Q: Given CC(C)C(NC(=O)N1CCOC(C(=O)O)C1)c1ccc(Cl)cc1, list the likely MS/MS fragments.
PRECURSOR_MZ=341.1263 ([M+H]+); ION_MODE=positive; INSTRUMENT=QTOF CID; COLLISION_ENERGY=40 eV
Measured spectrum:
major (>30%): 125.0158 [C7H6Cl+]
moderate (5-30%): 86.0607 [C4H8NO+], 132.0661 [C5H10NO3+], 139.0313, 167.0629 [C10H12Cl+]
minor (<5%): 130.0503 [C5H8NO3+]
